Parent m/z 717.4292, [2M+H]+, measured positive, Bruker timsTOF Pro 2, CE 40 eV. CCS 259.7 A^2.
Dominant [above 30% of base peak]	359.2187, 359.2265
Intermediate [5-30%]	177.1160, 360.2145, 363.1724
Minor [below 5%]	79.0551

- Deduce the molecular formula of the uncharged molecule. C18H26N6O2
- For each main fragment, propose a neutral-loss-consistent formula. 359.2187 C18H27N6O2+
- Identify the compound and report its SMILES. Cc1noc(CCC)c1C(=O)N1CC2(CN(C)CC2c2nnc(C)[nH]2)C1
